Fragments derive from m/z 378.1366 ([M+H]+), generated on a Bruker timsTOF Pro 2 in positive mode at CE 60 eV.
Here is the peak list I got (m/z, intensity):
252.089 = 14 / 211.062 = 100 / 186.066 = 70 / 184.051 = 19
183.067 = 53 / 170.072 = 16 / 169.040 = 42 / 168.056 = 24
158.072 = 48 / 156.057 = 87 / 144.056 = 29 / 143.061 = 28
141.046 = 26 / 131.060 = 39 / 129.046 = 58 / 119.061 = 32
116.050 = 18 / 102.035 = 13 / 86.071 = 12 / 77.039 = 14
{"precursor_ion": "C20H17FN5O2+", "fragments": "211.062 C11H7N4O+, 183.067 C10H7N4+, 77.039 C6H5+", "diagnostic_ions": "77.039 = phenyl", "formula": "C20H16FN5O2", "smiles": "c1ccc2c(c1F)CN(c1nc3c(cnn3-c3ccccc3)c(=O)[nH]1)CCO2", "name": "6-(6-fluoro-2,3,4,5-tetrahydro-1,4-benzoxazepin-4-yl)-1-phenyl-1H,4H,5H-pyrazolo[3,4-d]pyrimidin-4-one"}
